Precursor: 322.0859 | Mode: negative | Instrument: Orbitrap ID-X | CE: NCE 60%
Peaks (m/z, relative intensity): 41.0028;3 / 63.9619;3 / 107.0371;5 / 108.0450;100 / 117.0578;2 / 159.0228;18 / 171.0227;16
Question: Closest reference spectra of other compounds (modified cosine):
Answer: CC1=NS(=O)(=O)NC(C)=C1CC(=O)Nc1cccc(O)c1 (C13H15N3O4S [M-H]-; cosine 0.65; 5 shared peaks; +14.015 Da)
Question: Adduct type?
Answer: [M-H]-
Question: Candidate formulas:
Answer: C10H21F3NO3PS (0.0 ppm), C17H13F4NO (-0.5 ppm), C14H17N3O4S (-2.5 ppm), C13H20F2NO2PS (+3.5 ppm), C10H20ClF2NO6 (-4.8 ppm); 33 CHNOPSFCl formulas within 5 ppm
Question: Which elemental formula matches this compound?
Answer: C14H17N3O4S
Question: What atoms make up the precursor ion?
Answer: C14H16N3O4S-
Question: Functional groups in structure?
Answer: amide, phenol, sulfonamide, benzene ring
Question: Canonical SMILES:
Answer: CC1=NS(=O)(=O)NC(C)=C1CCC(=O)Nc1ccc(O)cc1
